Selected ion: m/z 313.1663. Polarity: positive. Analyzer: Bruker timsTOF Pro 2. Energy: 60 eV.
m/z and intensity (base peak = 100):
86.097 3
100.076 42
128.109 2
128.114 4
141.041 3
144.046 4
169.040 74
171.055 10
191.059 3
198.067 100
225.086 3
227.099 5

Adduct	[M+H]+
Neutral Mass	312.1586
Precursor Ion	C17H21N4O2+
Fragments	198.067 C11H8N3O+; 171.055 C10H7N2O+; 169.040 C10H5N2O+; 100.076 C5H10NO+; 86.097 C5H12N+
Formula	C17H20N4O2
Rdbe	10
Smiles	c1ccc2c(c1)oc1c(NCCCN3CCOCC3)ncnc12
